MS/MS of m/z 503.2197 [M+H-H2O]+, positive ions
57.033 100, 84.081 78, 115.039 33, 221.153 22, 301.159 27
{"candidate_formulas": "C28H37ClO7 (+0.4 ppm), C20H41ClN2O9S (+1.7 ppm), C22H32F4N6O2S (-2.6 ppm), C29H32N2O7 (+3.9 ppm), C20H42FN2O6PS2 (+4.6 ppm); 167 CHNOPSFCl formulas within 5 ppm", "formula": "C28H37ClO7", "fragments": "115.039 C5H7O3+, 57.033 C3H5O+", "groups": "ester, ketone, alcohol, steroid-type tetracycle", "smiles": "C1(C)CC2C3CCC4=CC(=O)C=CC4(C)C3(Cl)C(O)CC2(C)C1(OC(=O)CC)C(=O)COC(=O)CC", "name": "Beclomethasone dipropionate", "instrument": "Orbitrap ID-X", "collision_energy": "stepped or merged NCE 20/30/60"}
